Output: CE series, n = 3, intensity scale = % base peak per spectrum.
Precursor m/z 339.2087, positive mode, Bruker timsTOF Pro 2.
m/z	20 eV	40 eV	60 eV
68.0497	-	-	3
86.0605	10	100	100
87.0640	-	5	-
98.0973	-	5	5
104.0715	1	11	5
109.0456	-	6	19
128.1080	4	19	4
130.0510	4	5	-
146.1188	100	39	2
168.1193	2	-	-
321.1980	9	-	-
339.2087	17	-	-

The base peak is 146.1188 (C7H16NO2+) when the collision energy is low and 86.0605 (C4H8NO+) when it is high.
adduct	[M+H]+
formula	C18H27FN2O3
smiles	CC(O)CC1COCCN1C(=O)NCC(C)(C)c1cccc(F)c1
